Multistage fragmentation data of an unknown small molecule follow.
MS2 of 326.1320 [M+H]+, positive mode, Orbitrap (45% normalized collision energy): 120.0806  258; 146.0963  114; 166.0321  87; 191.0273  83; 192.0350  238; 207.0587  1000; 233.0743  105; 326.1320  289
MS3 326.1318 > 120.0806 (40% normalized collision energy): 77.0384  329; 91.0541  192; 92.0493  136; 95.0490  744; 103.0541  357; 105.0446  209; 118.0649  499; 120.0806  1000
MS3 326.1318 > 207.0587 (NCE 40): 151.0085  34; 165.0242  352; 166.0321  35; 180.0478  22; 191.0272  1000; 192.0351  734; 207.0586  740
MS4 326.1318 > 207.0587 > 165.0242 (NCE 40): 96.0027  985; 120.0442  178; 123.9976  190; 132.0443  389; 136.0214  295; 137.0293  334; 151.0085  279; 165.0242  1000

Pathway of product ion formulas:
C18H20N3OS+ -(C10H10N2OS)-> C8H10N+
C18H20N3OS+ -(C8H9N)-> C10H11N2OS+ -(C2H4N)-> C8H7NOS+
Formula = C18H19N3OS
Smiles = COc1cccc2sc(N3CCN(c4ccccc4)CC3)nc12
